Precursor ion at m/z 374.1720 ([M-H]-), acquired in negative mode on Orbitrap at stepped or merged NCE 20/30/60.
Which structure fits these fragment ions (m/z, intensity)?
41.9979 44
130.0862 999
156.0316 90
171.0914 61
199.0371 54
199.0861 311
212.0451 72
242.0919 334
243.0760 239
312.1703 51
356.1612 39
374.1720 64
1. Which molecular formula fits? C19H25N3O5
2. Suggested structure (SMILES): CC(C)CC(NC(=O)C(C(C)C)n1c(=O)[nH]c2ccccc2c1=O)C(=O)O
3. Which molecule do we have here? EiM07-17670
